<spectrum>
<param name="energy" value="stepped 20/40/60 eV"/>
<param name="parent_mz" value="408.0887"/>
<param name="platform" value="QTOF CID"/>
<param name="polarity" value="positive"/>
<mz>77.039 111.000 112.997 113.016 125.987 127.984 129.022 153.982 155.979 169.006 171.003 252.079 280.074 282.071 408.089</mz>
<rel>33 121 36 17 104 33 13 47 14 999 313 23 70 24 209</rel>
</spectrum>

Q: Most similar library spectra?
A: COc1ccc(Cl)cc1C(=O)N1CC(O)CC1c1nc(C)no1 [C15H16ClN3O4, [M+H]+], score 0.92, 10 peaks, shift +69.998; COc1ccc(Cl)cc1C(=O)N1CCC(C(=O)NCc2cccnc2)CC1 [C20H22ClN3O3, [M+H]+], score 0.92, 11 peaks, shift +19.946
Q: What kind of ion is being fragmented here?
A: [M+H]+
Q: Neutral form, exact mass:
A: 407.0803
Q: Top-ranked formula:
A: C19H19Cl2N3O3
Q: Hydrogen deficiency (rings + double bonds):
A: 11
Q: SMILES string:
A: COc1ccc(Cl)cc1C(=O)N1CCC(C(=O)Nc2ccc(Cl)cn2)CC1
